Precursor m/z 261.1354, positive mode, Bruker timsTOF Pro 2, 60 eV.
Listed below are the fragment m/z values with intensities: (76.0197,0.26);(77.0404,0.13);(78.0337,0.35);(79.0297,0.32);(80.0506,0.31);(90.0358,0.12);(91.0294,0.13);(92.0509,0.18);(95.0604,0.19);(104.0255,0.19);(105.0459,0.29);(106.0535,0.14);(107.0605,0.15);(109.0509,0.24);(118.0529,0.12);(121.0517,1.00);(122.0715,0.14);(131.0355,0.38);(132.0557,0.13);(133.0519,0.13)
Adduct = [M+H]+
Precursor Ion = C13H17N4O2+
Formula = C13H16N4O2
Smiles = N#Cc1c(C2CC2)n[nH]c1NC(=O)COCC1CC1
Name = N-(4-cyano-3-cyclopropyl-1H-pyrazol-5-yl)-2-(cyclopropylmethoxy)acetamide
